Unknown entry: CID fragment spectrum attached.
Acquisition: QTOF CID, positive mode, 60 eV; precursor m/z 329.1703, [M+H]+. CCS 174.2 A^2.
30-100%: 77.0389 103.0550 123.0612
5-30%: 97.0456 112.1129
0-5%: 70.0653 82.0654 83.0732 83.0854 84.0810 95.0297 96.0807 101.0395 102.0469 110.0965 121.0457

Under [M+H]+, neutral M equals 329.1703 - 1.0073 = 328.1630 Da.
Formula: C16H25FN2O2S, +2.9 ppm, RDBE 5 (one of 41 candidates at 10 ppm).
Proposed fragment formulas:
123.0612 C8H8F+, loss of C8H18N2O2S
112.1129 C7H14N+, loss of C9H12FNO2S
102.0469 C8H6+, loss of C8H20FN2O2S
97.0456 C6H6F+, loss of C10H20N2O2S
77.0389 C6H5+, loss of C10H21FN2O2S; phenyl
Annotated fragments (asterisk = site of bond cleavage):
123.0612 *Cc1ccc(C)c(F)c1
112.1129 *C1CCN(*)CC1CC
102.0469 *Cc1ccc(C)c(*)c1
97.0456 *c1ccc(*)c(F)c1
Answer: C16H25FN2O2S, CCC1CN(S(C)(=O)=O)CCC1NCc1ccc(C)c(F)c1
